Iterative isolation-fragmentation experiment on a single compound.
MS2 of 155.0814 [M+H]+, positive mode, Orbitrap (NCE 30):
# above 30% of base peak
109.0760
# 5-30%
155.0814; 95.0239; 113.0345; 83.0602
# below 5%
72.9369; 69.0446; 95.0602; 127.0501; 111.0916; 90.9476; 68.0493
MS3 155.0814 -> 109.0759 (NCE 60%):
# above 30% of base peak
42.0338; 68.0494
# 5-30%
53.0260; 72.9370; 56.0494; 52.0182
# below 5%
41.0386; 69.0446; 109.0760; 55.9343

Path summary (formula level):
C7H11N2O2+ -(CH2O2)-> C6H9N2+
1. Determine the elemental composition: C7H10N2O2
2. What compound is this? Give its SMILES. Cc1nn(C)cc1CC(=O)O
